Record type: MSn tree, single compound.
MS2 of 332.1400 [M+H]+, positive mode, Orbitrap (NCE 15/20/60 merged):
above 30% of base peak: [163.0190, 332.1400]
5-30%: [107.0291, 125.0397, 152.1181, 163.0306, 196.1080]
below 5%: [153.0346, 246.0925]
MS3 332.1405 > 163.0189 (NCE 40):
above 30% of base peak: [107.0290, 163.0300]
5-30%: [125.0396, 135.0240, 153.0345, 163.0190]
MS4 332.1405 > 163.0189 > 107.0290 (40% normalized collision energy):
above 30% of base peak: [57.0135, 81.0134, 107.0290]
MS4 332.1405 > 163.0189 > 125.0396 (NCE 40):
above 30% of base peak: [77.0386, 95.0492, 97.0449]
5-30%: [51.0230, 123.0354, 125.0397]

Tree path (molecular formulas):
C17H19FN3O3+ -(C8H15N3O)-> C9H4FO2+ -(C2O2)-> C7H4F+
Question: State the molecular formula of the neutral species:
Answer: C17H18FN3O3
Question: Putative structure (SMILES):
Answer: O=C(c1ccc(F)c2occc12)N1CCCC(N2CCNC2=O)C1
Question: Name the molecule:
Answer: 1-[1-(7-fluoro-1-benzofuran-4-carbonyl)piperidin-3-yl]imidazolidin-2-one
